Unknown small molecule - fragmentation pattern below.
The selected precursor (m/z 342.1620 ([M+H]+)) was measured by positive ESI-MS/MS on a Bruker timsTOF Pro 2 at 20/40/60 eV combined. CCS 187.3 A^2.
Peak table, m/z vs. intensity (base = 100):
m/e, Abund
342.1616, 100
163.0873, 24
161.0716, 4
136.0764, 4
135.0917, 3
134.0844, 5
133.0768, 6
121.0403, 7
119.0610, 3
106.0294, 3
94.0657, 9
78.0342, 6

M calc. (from [M+H]+): 342.1620 - 1.0073 = 341.1547 Da
Mass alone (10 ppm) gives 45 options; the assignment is C19H20FN3O2, error +2.3 ppm, RDBE 11.
Main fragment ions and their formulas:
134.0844 C8H10N2+, loss of C11H11FNO2
78.0342 C5H4N+, loss of C14H17FN2O2
Observed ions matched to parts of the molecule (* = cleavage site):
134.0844 *c1ccc(NC2CC2)nc1
78.0342 *c1ccc(*)nc1
Best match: O=C(c1ccc(NC2CC2)nc1)N1CCOC(c2ccc(F)cc2)C1 [C19H20FN3O2]
